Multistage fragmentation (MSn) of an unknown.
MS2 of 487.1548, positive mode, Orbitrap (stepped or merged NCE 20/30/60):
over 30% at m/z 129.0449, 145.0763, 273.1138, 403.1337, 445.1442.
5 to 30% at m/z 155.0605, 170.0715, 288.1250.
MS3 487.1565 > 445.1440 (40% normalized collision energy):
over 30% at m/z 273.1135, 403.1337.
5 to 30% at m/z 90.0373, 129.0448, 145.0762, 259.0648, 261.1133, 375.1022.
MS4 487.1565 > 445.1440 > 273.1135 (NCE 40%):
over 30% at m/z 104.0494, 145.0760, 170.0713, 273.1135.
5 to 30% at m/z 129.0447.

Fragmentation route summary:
C25H23N6O3S+ -(C2H2O)-> C23H21N6O2S+
Adduct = [M+H]+
Formula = C25H22N6O3S
Smiles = CCSc1nnc2c(n1)OC(c1cn(C(C)=O)nc1-c1ccccc1)N(C(C)=O)c1ccccc1-2
